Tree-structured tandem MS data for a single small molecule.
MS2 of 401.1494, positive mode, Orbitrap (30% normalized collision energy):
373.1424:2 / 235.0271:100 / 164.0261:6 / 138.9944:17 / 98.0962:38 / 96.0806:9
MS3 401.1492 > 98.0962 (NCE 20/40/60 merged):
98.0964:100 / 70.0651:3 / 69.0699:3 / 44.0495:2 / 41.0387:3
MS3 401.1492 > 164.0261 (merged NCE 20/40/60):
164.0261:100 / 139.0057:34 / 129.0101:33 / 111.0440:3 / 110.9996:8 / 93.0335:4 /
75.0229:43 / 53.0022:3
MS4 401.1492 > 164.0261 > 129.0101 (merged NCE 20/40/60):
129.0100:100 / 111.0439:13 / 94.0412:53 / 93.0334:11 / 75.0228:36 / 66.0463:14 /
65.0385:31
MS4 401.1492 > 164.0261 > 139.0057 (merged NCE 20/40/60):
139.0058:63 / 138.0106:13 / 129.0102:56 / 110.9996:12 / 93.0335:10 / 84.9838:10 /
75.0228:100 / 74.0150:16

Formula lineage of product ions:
C19H22ClN6O2+ -(C13H10ClN5O2)-> C6H12N+
{"adduct": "[M+H]+", "formula": "C19H21ClN6O2", "smiles": "O=C(CCc1nnc(-c2ccc(Cl)cc2)o1)N1CCC(Cn2ccnn2)CC1"}
